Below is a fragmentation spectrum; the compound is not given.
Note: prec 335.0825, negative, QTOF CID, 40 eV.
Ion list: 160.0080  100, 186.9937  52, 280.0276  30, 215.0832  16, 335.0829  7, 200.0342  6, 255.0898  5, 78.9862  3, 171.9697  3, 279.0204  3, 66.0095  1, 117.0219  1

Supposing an [M-H]- ion, M works out to 335.0825 + 1.0073 = 336.0898 Da.
Neutral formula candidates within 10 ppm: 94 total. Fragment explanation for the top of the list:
C14H13F5N2O2 +0.2 ppm, 97%
C9H19F3N4O2S2 -1.1 ppm, 98%
C14H16N4O4S +1.6 ppm, 100%
C12H18F2N4OS2 +2.3 ppm, 98%
Candidate C14H16N4O4S preferred (+1.6 ppm, RDBE 9); candidates such as C9H19F3N4O2S2 achieve the same coverage only with more heteroatom kinds.
Major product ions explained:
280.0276 C10H8N4O4S-, loss of C4H7
279.0204 C10H7N4O4S-, loss of C4H8
255.0898 C13H11N4O2-, loss of CH4O2S
186.9937 C4H3N4O3S-, loss of C10H12O
78.9862 CH3O2S-, loss of C13H12N4O2
The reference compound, CS(=O)(=O)c1nnc(NC(=O)c2ccc(OCC3CC3)cc2)[nH]1, has the formula C14H16N4O4S.
